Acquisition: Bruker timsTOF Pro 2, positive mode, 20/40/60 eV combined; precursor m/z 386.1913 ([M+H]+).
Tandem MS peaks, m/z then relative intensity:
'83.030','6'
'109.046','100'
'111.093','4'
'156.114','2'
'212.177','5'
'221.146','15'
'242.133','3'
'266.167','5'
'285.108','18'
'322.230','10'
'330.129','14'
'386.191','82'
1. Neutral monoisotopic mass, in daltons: 385.1835
2. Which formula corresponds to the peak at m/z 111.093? C6H11N2+
3. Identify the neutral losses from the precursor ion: C4H8 (butene) to 330.129
4. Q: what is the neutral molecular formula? C18H28FN3O3S
5. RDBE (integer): 6
6. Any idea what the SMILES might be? CC(C)(C)NC(=O)CN1CCCN(S(=O)(=O)Cc2ccc(F)cc2)CC1
